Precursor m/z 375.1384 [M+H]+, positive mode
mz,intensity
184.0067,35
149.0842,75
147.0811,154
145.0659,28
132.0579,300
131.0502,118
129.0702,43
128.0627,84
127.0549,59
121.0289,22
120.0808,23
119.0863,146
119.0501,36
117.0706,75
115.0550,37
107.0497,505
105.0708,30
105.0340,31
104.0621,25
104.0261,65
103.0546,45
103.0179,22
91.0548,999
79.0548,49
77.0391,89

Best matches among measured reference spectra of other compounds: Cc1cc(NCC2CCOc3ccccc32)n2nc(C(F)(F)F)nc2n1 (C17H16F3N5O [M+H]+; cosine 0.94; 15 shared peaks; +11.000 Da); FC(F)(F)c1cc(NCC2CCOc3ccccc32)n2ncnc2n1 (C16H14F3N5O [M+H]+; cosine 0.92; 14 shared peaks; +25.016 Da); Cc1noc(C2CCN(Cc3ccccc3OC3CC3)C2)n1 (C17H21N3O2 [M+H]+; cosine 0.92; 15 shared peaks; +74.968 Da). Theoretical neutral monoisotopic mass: 374.1300. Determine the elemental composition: C19H22N2O4S. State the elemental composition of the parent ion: C19H23N2O4S+. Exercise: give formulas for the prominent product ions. 147.0811 C10H11O+; 132.0579 C9H8O+; 131.0502 C9H7O+; 128.0627 C10H8+; 119.0863 C9H11+; 107.0497 C7H7O+; 91.0548 C7H7+; 77.0391 C6H5+. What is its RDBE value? 10. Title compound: 4-{[(3,4-dihydro-2H-1-benzopyran-4-yl)methyl]sulfamoyl}-N,N-dimethylbenzamide. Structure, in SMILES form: CN(C)C(=O)c1ccc(S(=O)(=O)NCC2CCOc3ccccc32)cc1. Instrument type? Bruker timsTOF Pro 2. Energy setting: 60 eV. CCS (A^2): 179.3.
